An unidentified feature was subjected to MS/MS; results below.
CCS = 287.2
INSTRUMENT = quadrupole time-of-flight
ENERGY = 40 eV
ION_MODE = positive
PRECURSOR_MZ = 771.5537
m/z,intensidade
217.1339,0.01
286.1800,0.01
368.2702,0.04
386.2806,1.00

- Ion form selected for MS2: [2M+H]+
- Calculate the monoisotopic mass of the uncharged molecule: 385.2729
- PRECURSOR_FORMULA: C46H71N6O4+
- Peak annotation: 386.2806 C23H36N3O2+, 368.2702 C23H34N3O+
- Can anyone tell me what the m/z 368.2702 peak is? C23H34N3O+
- What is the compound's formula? C23H35N3O2
- RDBE: 8
- Assigned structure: CN1CCN(Cc2ccc(C(=O)N3CC(C)(C)OC4(CCCC4)C3)cc2)CC1
